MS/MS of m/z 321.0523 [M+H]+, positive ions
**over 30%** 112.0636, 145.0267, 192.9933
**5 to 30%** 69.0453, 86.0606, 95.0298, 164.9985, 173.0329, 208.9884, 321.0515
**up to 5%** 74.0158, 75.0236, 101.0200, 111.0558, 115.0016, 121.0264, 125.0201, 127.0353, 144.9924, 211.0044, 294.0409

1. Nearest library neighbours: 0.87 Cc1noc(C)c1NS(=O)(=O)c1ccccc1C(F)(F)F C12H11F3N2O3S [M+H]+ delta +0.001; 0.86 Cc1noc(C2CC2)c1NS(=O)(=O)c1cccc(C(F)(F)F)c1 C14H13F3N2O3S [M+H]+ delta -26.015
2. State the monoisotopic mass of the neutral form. 320.0442
3. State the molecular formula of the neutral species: C12H11F3N2O3S
4. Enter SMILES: Cc1noc(C)c1NS(=O)(=O)c1ccc(C(F)(F)F)cc1
5. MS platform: Bruker timsTOF Pro 2
6. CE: stepped 20/40/60 eV
7. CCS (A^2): 166.7
